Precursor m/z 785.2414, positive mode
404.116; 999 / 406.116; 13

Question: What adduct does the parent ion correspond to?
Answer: [2M+Na]+
Question: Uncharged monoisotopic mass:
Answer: 381.1259
Question: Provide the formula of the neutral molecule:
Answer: C19H19N5O2S
Question: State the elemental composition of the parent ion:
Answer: C38H38N10NaO4S2+
Question: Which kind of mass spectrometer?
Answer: Bruker timsTOF Pro 2
Question: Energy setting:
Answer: 20 eV
Question: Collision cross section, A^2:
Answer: 272.9
